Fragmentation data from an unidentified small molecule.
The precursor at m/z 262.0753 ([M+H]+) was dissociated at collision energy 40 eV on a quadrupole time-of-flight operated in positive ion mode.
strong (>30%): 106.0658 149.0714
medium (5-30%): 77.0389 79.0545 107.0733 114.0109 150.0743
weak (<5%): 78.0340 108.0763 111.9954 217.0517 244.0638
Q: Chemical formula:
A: C13H12ClN3O
Q: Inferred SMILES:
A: c1(C)ccc(CNC(=O)c2cc(Cl)ccn2)cn1
Q: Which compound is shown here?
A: 4-chloro-N-[(6-methylpyridin-3-yl)methyl]pyridine-2-carboxamide
